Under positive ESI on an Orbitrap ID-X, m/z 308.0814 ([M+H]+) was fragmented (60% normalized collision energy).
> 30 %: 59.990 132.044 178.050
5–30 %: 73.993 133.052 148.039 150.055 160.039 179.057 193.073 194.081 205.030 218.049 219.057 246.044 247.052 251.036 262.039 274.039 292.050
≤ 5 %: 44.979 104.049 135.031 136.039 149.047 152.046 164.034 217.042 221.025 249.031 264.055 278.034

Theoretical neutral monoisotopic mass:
307.0739
Elemental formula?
C12H13N5O3S
Predicted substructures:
methoxy, benzene ring
What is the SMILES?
COc1cc(-c2nnc3sc(N)nn23)cc(OC)c1OC
